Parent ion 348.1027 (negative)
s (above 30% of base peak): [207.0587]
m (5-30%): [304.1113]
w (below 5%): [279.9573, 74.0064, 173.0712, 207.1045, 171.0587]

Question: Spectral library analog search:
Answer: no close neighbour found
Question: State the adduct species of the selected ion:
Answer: [M-H]-
Question: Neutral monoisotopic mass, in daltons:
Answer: 349.1096
Question: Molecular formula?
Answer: C16H19N3O4S
Question: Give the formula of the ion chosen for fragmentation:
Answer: C16H18N3O4S-
Question: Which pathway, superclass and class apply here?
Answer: Amino acids and Peptides > β-lactams > Penicillins
Question: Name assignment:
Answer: Ampicillin
Question: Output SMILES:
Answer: CC1(C)SC2C(NC(=O)C(N)c3ccccc3)C(=O)N2C1C(=O)O
Question: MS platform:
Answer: Orbitrap ID-X
Question: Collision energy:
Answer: NCE 15
